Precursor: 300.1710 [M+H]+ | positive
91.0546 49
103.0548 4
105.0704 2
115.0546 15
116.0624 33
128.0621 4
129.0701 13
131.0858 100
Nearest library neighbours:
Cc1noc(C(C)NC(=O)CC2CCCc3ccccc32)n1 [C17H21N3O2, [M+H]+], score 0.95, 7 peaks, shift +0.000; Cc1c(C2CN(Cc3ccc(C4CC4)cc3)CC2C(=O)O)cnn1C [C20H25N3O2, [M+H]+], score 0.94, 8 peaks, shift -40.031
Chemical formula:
C17H21N3O2
Key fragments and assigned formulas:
131.0858 C10H11+, 116.0624 C9H8+, 91.0546 C7H7+
Proposed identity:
8-[(3-cyclopropylphenyl)methyl]-octahydro-1H-[1,4]diazino[1,2-a]pyrazine-3,4-dione
What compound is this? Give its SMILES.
N12CCN(Cc3cccc(C4CC4)c3)CC1CNC(=O)C2=O
MS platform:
Bruker timsTOF Pro 2
Which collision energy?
40 eV
Collision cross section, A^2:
180.5
